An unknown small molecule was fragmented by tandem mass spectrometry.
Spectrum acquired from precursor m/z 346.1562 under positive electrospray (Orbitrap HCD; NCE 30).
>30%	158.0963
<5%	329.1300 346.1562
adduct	[M+H]+
neutral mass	345.1477
precursor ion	C21H20N3O2+
formula	C21H19N3O2
groups	amide; benzene ring; pyridine; indole
smiles	Cn1cc(CCNC(=O)c2cc(=O)[nH]c3ccccc23)c2ccccc21
